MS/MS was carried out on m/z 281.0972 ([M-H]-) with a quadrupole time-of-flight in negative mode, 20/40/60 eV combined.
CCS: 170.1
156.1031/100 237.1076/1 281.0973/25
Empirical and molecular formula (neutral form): C13H18N2O3S
Annotated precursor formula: C13H17N2O3S-
Write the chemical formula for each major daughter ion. 156.1031 C8H14NO2-
Compound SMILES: O=C(Cc1cscn1)NC(C(=O)O)C1CCCCC1
Identify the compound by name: 2-cyclohexyl-2-[2-(1,3-thiazol-4-yl)acetamido]acetic acid
